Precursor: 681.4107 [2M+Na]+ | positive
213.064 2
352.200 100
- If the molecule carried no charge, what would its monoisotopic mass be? 329.2103
- Molecular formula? C19H27N3O2
- Top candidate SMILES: CC(=O)Nc1cccc(CNC(=O)NC(C)C2CC3CCC2C3)c1
- Give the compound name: N-[3-({[(1-{bicyclo[2.2.1]heptan-2-yl}ethyl)carbamoyl]amino}methyl)phenyl]acetamide
- Instrument: Bruker timsTOF Pro 2
- CE: 20/40/60 eV combined
- CCS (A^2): 255.4
